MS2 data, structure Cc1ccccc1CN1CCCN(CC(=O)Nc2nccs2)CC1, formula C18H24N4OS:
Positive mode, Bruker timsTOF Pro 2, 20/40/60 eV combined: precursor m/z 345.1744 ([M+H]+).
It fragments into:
dominant, > 30 % | 105.071 [C8H9+] 217.171 [C14H21N2+] 345.175 [C18H25N4OS+]
intermediate, 5–30 % | 77.038 [C6H5+] 84.082 [C5H10N+] 97.078 [C5H9N2+] 103.055 [C8H7+] 113.109 [C6H13N2+] 160.114 190.088
minor, ≤ 5 % | 79.055 [C6H7+] 243.150 [C15H19N2O+] 245.163 [C15H21N2O+]
Ion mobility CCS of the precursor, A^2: 179.5
